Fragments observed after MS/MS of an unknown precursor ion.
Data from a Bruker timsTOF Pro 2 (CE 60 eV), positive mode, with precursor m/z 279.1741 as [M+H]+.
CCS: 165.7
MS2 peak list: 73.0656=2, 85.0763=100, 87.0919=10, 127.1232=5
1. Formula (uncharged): C12H26N2O3S
2. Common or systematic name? 2-[4-(butane-1-sulfonyl)piperazin-1-yl]-2-methylpropan-1-ol
3. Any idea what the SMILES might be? CCCCS(=O)(=O)N1CCN(C(C)(C)CO)CC1
